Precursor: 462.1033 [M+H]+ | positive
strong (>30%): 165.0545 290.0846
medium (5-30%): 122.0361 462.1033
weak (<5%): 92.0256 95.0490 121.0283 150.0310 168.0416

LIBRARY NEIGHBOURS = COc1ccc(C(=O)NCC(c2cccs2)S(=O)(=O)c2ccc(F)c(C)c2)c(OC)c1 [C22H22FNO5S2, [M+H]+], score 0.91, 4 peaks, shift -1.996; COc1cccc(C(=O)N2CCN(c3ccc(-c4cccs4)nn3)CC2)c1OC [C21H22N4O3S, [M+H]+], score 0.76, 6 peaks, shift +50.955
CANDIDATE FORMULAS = C14H20Cl2F3N7O3 (+0.8 ppm), C25H20ClN3O2S (-1.0 ppm), C22H23NO6S2 (-1.4 ppm), C20H20ClF4N3OS (+1.8 ppm); 176 CHNOPSFCl formulas within 5 ppm
FORMULA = C22H23NO6S2
PRECURSOR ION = C22H24NO6S2+
GROUPS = amide, sulfone, methoxy, benzene ring, thiophene
SMILES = COc1ccc(S(=O)(=O)C(CNC(=O)c2cccc(OC)c2OC)c2cccs2)cc1
INSTRUMENT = Orbitrap ID-X, MSn scans merged into one pseudo-MS2
COLLISION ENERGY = NCE 15/20/40/60 merged
